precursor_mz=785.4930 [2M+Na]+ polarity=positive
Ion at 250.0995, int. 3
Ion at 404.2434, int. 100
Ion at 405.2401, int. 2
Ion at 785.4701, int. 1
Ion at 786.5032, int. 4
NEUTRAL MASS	381.2529
FORMULA	C22H31N5O
PRECURSOR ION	C44H62N10NaO2+
SMILES	O=C(NCc1nccn1CCc1ccccc1)N1CCC(CN2CCCC2)C1
INSTRUMENT	Bruker timsTOF Pro 2
COLLISION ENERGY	20 eV
CCS	286.2
